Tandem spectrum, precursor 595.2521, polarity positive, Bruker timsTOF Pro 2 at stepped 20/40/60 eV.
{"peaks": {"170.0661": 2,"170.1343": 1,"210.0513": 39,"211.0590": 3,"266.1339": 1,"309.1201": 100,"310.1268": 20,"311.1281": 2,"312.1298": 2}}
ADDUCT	[2M+Na]+
FORMULA	C16H18N2O3
PRECURSOR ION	C32H36N4NaO6+
